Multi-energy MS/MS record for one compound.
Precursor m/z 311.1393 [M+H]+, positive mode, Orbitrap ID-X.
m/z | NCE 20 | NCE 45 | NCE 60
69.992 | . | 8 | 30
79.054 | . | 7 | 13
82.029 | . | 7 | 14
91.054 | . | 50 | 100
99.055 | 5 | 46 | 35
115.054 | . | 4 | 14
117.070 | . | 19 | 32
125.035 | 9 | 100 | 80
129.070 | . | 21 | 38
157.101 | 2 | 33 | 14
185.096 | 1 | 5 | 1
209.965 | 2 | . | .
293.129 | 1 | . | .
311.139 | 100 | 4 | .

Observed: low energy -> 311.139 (C18H19N2O3+) base peak; high energy -> 91.054 (C7H7+) base peak.
Q: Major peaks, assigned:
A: 157.101 C12H13+; 129.070 C10H9+; 125.035 C5H5N2O2+; 117.070 C9H9+; 115.054 C9H7+; 99.055 C4H7N2O+; 91.054 C7H7+; 82.029 C4H4NO+
Q: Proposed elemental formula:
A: C18H18N2O3
Q: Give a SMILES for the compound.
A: Cc1cc(N2C(=O)C3CCC(c4ccccc4)CC3C2=O)no1
